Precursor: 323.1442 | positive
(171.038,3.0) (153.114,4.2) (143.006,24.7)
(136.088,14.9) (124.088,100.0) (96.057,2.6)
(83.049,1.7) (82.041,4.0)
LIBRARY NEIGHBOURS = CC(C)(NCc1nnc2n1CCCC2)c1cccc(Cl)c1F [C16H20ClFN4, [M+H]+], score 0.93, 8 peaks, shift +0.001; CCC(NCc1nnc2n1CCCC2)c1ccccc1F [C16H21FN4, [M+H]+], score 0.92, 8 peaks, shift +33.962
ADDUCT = [M+H]+
NEUTRAL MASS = 322.1361
CANDIDATE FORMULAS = C16H20ClFN4 (+2.7 ppm), C13H18N6O4 (-6.3 ppm), C14H24FO5P (+7.4 ppm); 42 CHNOPSFCl formulas within 10 ppm
FORMULA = C16H20ClFN4
FRAGMENTS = 171.038 C9H9ClF+, 153.114 C7H13N4+, 143.006 C7H5ClF+, 136.088 C7H10N3+, 124.088 C6H10N3+, 82.041 C3H4N3+
SMILES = CCC(NCc1nnc2n1CCCC2)c1cccc(Cl)c1F
NAME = [1-(3-chloro-2-fluorophenyl)propyl]({5H,6H,7H,8H-[1,2,4]triazolo[4,3-a]pyridin-3-yl}methyl)amine
INSTRUMENT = Bruker timsTOF Pro 2
COLLISION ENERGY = 40 eV
CCS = 167.1
